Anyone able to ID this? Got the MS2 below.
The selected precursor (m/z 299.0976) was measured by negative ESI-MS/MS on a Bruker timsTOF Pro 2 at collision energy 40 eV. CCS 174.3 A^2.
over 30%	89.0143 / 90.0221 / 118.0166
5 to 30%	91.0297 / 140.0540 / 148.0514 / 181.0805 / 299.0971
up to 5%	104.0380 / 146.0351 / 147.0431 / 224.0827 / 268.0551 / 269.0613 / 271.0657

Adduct [M-H]- -> M = 299.0976 + 1.0073 = 300.1049 Da
My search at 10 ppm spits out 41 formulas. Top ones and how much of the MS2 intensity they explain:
C15H16N4OS +1.3 ppm, 98%
C12H17FN4O2S -2.5 ppm, 97%
C12H14F2N4O3 +4.9 ppm, 90%
C15H13FN4O2 +8.7 ppm, 90%
In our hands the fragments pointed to C15H16N4OS: +1.3 ppm, RDBE 10.
Interpretation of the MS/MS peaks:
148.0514 C7H6N3O-, loss of C8H9NS
118.0166 C6H2N2O-, loss of C9H13N2S
91.0297 C5H3N2-, loss of C10H12N2OS
90.0221 C5H2N2-, loss of C10H13N2OS
89.0143 C5HN2-, loss of C10H14N2OS
Confirmed: c12nc(C)sc1C(N(C)C(=O)c1ccc(C#N)[nH]1)CCC2 (C15H16N4OS).
